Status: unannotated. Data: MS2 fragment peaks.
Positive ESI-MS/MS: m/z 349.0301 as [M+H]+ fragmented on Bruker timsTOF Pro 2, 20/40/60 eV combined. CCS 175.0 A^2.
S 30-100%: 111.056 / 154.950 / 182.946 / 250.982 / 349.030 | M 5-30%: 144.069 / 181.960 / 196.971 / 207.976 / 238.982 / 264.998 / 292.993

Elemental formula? C14H13BrN4O2. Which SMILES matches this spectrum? Brc1ccc(-c2nnc(CCCc3nc(C)no3)o2)cc1. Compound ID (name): 2-(4-bromophenyl)-5-[3-(3-methyl-1,2,4-oxadiazol-5-yl)propyl]-1,3,4-oxadiazole.
